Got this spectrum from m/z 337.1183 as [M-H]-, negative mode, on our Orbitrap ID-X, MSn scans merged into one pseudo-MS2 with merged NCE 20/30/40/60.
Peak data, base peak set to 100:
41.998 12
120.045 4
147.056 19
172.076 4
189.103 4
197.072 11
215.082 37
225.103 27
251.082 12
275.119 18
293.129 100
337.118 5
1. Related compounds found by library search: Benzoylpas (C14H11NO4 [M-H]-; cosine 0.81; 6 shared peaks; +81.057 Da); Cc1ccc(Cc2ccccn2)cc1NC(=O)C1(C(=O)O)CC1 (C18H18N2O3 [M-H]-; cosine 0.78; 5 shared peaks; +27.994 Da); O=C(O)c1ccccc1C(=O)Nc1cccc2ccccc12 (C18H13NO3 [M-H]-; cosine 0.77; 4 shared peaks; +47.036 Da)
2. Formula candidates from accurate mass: C12H15FN8O3 (+1.4 ppm), C17H20F2N2OS (-2.6 ppm), C19H18N2O4 (-3.2 ppm), C19H24ClFS (-4.6 ppm); 34 CHNOPSFCl formulas within 5 ppm
3. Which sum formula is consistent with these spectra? C19H18N2O4
4. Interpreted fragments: 293.129 C18H17N2O2-, 275.119 C18H15N2O-, 251.082 C15H11N2O2-, 225.103 C14H13N2O-, 215.082 C12H11N2O2-, 197.072 C12H9N2O-, 147.056 C8H7N2O-, 41.998 CNO-
5. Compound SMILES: c1cccc(C(=O)O)c1C(=O)Nc1ccc(C)c(NC(=O)C2CC2)c1
